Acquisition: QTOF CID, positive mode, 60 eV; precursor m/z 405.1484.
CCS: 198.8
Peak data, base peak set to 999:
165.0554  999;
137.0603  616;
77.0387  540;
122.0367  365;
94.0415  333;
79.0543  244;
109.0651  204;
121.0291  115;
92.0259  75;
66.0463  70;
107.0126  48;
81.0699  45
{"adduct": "[M+H]+", "candidate_formulas": "C20H24N2O5S (+1.3 ppm), C17H25FN2O6S (-1.5 ppm), C17H28ClF3O3S (+2.8 ppm), C18H27ClFN2O3P (-5.1 ppm), C10H19F3N8O6 (+7.8 ppm); 159 CHNOPSFCl formulas within 10 ppm", "formula": "C20H24N2O5S", "precursor_ion": "C20H25N2O5S+", "fragments": "165.0554 C9H9O3+, 137.0603 C8H9O2+, 122.0367 C7H6O2+, 94.0415 C6H6O+, 77.0387 C6H5+", "diagnostic_ions": "77.0387 = phenyl", "smiles": "COc1ccc(C(=O)N2CCN(S(=O)(=O)c3ccc(C)cc3)CC2)cc1OC"}
